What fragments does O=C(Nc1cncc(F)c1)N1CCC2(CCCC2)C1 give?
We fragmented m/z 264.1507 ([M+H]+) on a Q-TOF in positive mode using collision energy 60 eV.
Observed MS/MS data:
strong (>30%): 139.031
medium (5-30%): 84.025 96.025 119.025
weak (<5%): 76.019 91.030 111.036
